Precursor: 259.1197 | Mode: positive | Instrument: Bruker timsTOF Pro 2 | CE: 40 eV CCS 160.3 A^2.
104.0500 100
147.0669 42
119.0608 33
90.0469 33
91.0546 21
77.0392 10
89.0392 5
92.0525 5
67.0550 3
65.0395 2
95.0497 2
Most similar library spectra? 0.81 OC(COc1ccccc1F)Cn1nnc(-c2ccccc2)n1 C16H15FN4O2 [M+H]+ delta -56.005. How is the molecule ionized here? [M+H]+. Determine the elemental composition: C13H14N4O2. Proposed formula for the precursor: C13H15N4O2+. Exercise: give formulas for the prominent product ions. 147.0669 C7H7N4+, 77.0392 C6H5+, 67.0550 C5H7+. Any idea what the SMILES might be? O=C(O)C1(n2nnc(-c3ccccc3)n2)CCCC1.
